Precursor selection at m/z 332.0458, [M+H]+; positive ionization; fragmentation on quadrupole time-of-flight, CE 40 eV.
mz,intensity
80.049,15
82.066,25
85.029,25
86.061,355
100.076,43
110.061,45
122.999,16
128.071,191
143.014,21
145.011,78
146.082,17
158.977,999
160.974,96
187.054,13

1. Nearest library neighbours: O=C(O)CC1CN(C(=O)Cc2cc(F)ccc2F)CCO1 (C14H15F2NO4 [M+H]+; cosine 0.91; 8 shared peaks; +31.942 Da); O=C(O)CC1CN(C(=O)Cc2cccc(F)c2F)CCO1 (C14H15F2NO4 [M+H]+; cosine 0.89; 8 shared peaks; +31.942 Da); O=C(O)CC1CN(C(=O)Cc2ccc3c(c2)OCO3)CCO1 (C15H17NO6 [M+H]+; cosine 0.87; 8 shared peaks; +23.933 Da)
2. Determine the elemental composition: C14H15Cl2NO4
3. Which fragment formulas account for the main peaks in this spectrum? 158.977 C7H5Cl2+, 128.071 C6H10NO2+, 110.061 C6H8NO+, 100.076 C5H10NO+, 86.061 C4H8NO+
4. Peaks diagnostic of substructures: 100.076 = methylene-morpholinium
5. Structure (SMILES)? O=C(O)CC1CN(C(=O)Cc2cc(Cl)ccc2Cl)CCO1
